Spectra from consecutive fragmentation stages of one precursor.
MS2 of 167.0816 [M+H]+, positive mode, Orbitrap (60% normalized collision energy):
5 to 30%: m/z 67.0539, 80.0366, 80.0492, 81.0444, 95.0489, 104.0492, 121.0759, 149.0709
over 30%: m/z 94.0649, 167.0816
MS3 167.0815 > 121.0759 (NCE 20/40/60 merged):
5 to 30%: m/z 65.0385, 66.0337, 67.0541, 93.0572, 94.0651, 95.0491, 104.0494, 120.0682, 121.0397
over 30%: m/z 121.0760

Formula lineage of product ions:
C8H11N2O2+ -(CH2O2)-> C7H9N2+
Question: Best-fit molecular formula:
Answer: C8H10N2O2
Question: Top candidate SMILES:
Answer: O=C(O)c1ncn2c1CCCC2
Question: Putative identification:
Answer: 5H,6H,7H,8H-imidazo[1,5-a]pyridine-1-carboxylic acid
